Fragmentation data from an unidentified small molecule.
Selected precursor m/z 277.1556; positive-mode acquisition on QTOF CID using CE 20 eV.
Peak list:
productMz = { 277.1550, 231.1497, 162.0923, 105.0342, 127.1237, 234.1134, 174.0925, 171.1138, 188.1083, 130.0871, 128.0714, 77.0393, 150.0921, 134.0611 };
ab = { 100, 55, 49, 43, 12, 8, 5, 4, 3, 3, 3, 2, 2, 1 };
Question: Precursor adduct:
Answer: [M+H]+
Question: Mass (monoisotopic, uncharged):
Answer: 276.1474
Question: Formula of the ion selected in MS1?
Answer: C15H21N2O3+
Question: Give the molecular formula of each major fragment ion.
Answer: 234.1134 C13H16NO3+; 231.1497 C14H19N2O+; 188.1083 C12H14NO+; 174.0925 C11H12NO+; 171.1138 C8H15N2O2+; 162.0923 C10H12NO+; 127.1237 C7H15N2+; 105.0342 C7H5O+
Question: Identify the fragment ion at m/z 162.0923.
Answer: C10H12NO+
Question: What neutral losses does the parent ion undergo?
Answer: CH2O2 (formic acid (or H2O + CO)) to 231.1497
Question: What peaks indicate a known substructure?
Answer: 105.0342 = benzoyl, 77.0393 = phenyl
Question: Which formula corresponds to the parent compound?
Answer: C15H20N2O3
Question: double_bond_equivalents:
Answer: 7
Question: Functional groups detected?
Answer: carboxylic acid, amide, tertiary amine, benzene ring
Question: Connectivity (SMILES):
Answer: CC(C(=O)O)N1CCCN(C(=O)c2ccccc2)CC1
